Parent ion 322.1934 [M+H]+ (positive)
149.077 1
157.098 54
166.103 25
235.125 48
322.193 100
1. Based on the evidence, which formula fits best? C17H24FN3O2
2. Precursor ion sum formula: C17H25FN3O2+
3. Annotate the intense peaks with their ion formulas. 235.125 C13H16FN2O+; 166.103 C10H13FN+; 157.098 C7H13N2O2+
4. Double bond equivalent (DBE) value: 7
5. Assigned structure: O=C(NCCN1CCOCC1)N1CCCC1c1cccc(F)c1
6. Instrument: Bruker timsTOF Pro 2
7. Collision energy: 20 eV
8. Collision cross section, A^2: 174.7
